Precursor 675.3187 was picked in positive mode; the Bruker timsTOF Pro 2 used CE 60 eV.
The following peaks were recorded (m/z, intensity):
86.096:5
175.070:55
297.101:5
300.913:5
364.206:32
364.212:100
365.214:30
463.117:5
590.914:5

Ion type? [2M+Na]+. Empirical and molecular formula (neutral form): C16H26N2O3S. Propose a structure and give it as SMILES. Cc1ccc(CC(=O)NCCCN(C(C)C)S(C)(=O)=O)cc1.
